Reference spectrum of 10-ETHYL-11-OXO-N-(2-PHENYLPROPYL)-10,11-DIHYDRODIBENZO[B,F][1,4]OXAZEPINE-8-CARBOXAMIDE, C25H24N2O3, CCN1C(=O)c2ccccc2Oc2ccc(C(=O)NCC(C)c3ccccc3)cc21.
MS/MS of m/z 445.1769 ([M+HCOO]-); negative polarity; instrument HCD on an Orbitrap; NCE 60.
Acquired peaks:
44.998; 100.0 | 209.048; 6.1 | 210.056; 2.4 | 212.072; 3.0 | 238.087; 16.2 | 256.098; 5.7
